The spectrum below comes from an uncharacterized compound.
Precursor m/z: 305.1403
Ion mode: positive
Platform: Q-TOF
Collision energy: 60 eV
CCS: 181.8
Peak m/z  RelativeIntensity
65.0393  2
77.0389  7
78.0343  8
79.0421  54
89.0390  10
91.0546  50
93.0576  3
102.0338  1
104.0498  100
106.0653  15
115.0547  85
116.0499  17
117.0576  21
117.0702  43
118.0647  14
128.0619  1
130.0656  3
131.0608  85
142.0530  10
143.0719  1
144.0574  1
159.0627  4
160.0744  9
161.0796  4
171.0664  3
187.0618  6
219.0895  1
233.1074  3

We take [M+H]+, so the intact neutral weighs 305.1403 - 1.0073 = 304.1330 Da.
35 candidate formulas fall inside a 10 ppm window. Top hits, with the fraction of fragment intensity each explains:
C15H17FN4O2 -1.7 ppm, 95%
C18H16N4O +2.0 ppm, 96%
C8H14F2N10O +3.3 ppm, 96%
C8H17FN10S -4.0 ppm, 95%
C15H20N4OS -9.1 ppm, 95%
Equal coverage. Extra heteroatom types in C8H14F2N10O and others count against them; C18H16N4O stands (+2.0 ppm, RDBE 13).
MS2 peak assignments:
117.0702 C9H9+, loss of C9H8N4O
115.0547 C9H7+, loss of C9H10N4O
104.0498 C7H6N+, loss of C11H11N3O
91.0546 C7H7+, loss of C11H10N4O
79.0421 C5H5N+, loss of C13H12N3O
Rough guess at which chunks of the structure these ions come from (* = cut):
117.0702 *C1(c2ccccc2)CC1
115.0547 *C1(c2ccccc2)CC1
79.0421 *c1ccncc1
ID: O=C(Nc1cc(-c2ccncc2)n[nH]1)C1(c2ccccc2)CC1  FORMULA: C18H16N4O
